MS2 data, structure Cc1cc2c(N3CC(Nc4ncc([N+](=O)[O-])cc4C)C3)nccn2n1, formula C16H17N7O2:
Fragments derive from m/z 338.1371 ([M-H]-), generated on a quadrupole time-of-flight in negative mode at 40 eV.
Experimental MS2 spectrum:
<masses>118.041 147.067 151.051 152.048 162.031 178.060</masses>
<heights>0.45 1.00 0.43 0.43 0.30 0.76</heights>
<label>"C6H4N3-" "C7H7N4-" "C7H7N2O2-" "C6H6N3O2-" "C7H4N3O2-" ""</label>
